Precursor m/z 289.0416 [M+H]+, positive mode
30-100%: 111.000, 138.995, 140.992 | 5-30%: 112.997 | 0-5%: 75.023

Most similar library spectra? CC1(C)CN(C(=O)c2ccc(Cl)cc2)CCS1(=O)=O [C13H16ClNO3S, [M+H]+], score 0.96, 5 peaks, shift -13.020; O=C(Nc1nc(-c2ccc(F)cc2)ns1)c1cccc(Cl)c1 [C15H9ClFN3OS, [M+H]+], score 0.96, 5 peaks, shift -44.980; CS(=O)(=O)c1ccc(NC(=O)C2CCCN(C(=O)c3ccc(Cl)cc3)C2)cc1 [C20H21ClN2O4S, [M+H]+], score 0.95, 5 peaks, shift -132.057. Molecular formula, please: C11H13ClN2O3S. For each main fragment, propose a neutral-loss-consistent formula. 138.995 C7H4ClO+; 111.000 C6H4Cl+. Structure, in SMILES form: NS(=O)(=O)C1CCN(C(=O)c2ccc(Cl)cc2)C1. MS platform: Bruker timsTOF Pro 2. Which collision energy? 40 eV. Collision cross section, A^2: 160.0.
